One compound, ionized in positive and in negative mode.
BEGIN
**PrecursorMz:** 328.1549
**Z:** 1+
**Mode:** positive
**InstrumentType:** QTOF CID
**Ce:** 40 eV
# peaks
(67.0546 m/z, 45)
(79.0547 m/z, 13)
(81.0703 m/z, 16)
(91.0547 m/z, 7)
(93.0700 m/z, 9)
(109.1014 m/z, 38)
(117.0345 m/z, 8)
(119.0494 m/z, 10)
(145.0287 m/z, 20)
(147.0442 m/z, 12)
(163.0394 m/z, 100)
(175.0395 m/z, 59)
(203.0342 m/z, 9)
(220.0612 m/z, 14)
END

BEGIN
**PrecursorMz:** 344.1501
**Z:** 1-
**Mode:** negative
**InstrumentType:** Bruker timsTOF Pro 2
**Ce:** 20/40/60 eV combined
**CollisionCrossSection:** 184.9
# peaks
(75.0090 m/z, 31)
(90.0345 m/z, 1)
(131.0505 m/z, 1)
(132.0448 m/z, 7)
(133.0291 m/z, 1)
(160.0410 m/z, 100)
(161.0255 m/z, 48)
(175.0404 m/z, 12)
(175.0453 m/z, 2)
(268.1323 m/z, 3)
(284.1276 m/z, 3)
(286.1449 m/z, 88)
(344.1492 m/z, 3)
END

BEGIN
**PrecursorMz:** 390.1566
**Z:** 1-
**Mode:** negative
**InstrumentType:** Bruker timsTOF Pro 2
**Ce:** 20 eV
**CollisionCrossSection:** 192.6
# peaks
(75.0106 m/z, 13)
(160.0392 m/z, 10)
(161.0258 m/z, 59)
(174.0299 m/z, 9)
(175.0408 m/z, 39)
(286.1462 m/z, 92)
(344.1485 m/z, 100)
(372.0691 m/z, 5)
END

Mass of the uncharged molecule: 345.1582 from 328.1549 as [M+H-H2O]+, 345.1574 from 344.1501 as [M-H]-, 345.1584 from 390.1566 as [M+HCOO]-.
Formula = C19H23NO5
Fragments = from the [M-H]- precursor, 286.1449 C17H20NO3-, 284.1276 C17H18NO3-, 175.0404 C10H7O3-, 161.0255 C9H5O3-
Smiles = O=C(COc1ccc2ccc(=O)oc2c1)NCCCC1CCCC1O
